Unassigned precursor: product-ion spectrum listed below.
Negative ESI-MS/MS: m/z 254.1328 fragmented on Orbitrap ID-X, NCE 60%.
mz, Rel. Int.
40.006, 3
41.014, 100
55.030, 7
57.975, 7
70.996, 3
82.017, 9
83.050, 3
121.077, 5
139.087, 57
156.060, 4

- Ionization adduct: [M-H]-
- Neutral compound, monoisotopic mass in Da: 255.1405
- Formula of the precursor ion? C12H20N3OS-
- Fragment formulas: 156.060 C6H10N3S-
- State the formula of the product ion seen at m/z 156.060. C6H10N3S-
- What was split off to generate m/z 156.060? C6H10O
- Deduce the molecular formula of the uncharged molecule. C12H21N3OS
- DBE: 4
- Annotated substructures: alcohol
- Tentative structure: CC(C)(C)c1nsc(NCC2(O)CCCC2)n1
